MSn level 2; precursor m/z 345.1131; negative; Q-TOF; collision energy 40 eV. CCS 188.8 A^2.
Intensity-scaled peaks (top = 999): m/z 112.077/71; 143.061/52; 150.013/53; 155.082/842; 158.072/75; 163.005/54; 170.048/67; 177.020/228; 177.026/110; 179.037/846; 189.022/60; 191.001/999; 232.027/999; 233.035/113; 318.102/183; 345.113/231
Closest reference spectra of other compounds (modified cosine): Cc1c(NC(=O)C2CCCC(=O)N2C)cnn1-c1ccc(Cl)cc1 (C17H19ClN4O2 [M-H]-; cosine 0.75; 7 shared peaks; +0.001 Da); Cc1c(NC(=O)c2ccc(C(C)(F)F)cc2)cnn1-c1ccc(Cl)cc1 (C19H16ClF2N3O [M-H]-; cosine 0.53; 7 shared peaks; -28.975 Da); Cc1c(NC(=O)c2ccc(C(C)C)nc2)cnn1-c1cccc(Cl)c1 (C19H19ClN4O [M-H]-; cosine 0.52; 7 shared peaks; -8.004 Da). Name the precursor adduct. [M-H]-. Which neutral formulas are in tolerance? C17H19ClN4O2 (+2.1 ppm), C20H15FN4O (-7.5 ppm), C14H23ClN4O2S (-7.7 ppm), C12H17ClF2N8 (-8.4 ppm), C15H18ClF3N4 (+9.2 ppm); 89 CHNOPSFCl formulas within 10 ppm. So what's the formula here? C17H19ClN4O2. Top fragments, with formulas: 318.102 C16H17ClN3O2-; 232.027 C11H7ClN3O-; 189.022 C10H6ClN2-; 158.072 C9H8N3-; 155.082 C7H11N2O2-; 143.061 C9H7N2-; 112.077 C6H10NO-. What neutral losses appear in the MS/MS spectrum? CHN (hydrogen cyanide) to 318.102. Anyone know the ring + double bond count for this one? 10. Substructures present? amide; lactam; benzene ring; pyrazole; aryl chloride. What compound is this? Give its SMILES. c1ccc(-n2ncc(NC(=O)C3CCCC(=O)N3C)c2C)cc1Cl.
